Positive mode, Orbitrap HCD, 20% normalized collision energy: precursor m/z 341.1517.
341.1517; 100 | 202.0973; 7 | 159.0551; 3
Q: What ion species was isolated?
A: [M+H]+
Q: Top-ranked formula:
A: C17H17FN6O
Q: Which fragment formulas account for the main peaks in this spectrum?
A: 202.0973 C11H12N3O+
Q: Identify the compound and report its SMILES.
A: Cn1c(N2CCN(c3ncc(F)cn3)CC2)nc2ccccc2c1=O
